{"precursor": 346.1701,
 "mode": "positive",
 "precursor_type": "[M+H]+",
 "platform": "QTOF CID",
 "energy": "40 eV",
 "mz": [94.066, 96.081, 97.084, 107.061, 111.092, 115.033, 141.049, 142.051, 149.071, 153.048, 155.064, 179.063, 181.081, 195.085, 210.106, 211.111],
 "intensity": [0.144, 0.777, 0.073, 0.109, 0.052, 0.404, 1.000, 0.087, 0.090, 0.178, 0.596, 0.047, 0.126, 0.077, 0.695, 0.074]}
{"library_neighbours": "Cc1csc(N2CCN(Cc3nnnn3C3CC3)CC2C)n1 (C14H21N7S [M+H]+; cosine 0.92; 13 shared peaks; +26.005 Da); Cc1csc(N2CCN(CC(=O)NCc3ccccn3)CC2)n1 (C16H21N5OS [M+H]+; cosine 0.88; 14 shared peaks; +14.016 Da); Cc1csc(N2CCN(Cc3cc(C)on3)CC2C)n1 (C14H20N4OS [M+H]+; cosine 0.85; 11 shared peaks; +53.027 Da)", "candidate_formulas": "C17H23N5OS (+1.4 ppm), C15H28N3O2PS (-3.4 ppm), C22H20FN3 (-3.8 ppm), C17H20FN5O2 (+7.9 ppm), C21H25ClFN (-9.1 ppm); 46 CHNOPSFCl formulas within 10 ppm", "formula": "C17H23N5OS", "fragments": "210.106 C10H16N3S+, 181.081 C9H13N2S+, 155.064 C7H11N2S+, 153.048 C7H9N2S+, 141.049 C6H9N2S+, 115.033 C4H7N2S+, 96.081 C6H10N+, 94.066 C6H8N+", "rdbe": "9", "smiles": "Cc1csc(N2CCN(CC(=O)NCc3ccccn3)CC2C)n1", "name": "2-[3-methyl-4-(4-methyl-1,3-thiazol-2-yl)piperazin-1-yl]-N-[(pyridin-2-yl)methyl]acetamide"}
